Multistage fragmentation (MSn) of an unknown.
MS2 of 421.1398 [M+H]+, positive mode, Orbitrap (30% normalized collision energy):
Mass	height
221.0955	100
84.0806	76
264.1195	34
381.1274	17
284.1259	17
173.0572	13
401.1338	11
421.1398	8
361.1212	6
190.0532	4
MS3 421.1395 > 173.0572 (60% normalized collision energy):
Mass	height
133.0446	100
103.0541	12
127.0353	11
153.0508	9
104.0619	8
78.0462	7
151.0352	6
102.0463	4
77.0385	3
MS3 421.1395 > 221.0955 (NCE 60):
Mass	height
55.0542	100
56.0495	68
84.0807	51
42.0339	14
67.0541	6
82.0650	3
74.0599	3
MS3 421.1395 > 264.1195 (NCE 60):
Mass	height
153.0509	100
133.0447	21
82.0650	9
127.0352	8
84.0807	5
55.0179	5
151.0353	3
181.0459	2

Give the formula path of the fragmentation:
C18H24F3N2O4S+ -(C9H16N2O4S)-> C9H8F3+
C18H24F3N2O4S+ -(C10H7F3O)-> C8H17N2O3S+
C18H24F3N2O4S+ -(C3H8FNO3S)-> C15H16F2NO+
1. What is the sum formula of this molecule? C18H23F3N2O4S
2. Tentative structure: CNC(=O)CS(=O)(=O)C1CCN(C(=O)CCc2ccc(C(F)(F)F)cc2)CC1
